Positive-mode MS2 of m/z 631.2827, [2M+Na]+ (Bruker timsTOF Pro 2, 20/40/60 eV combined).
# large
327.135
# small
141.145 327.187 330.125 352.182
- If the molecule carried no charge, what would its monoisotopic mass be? 304.1457
- Molecular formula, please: C13H24N2O4S
- Fragment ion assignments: 327.135 C13H24N2NaO4S+
- How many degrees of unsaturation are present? 3
